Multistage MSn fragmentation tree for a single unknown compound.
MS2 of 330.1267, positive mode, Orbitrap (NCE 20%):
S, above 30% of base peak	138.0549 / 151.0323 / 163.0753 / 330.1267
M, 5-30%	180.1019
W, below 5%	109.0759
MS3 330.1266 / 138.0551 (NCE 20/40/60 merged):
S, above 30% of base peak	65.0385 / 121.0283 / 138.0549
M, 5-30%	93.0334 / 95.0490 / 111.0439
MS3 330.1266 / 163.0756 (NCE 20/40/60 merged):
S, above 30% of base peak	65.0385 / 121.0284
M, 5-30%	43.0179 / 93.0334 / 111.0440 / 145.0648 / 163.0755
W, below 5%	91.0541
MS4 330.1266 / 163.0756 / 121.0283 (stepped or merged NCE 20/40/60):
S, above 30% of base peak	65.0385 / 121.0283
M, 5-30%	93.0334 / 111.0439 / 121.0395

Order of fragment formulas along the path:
C17H20N3O2S+, minus C10H12N2S gives C7H8NO2+
C17H20N3O2S+, minus C7H9N3S gives C10H11O2+, minus C3H6 gives C7H5O2+
1. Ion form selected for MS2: [M+H]+
2. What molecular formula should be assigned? C17H19N3O2S
3. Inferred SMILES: CC(C)Oc1ccccc1C(=O)NC(=S)NCc1cccnc1
4. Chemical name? N-(2-isopropoxybenzoyl)-N'-(3-pyridinylmethyl)thiourea
